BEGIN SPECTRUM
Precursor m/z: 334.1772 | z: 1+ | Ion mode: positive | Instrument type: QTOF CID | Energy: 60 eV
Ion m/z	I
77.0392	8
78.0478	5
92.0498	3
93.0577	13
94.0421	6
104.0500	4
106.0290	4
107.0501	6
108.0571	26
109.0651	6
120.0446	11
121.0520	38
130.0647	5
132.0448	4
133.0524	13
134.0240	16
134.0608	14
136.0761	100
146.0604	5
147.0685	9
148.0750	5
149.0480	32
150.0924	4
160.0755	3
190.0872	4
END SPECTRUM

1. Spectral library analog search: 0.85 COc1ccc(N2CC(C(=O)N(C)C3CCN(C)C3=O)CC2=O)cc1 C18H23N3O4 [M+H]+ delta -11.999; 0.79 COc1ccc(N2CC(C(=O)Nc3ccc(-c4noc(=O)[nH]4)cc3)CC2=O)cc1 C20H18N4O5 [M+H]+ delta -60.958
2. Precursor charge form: [M+H]+
3. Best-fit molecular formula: C17H23N3O4
4. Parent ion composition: C17H24N3O4+
5. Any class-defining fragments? 77.0392 = phenyl
6. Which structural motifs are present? amide, lactam, methoxy, benzene ring
7. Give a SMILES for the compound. C(=O)(C1CC(=O)N(c2ccc(OC)cc2)C1)N(CC)CC(=O)NC
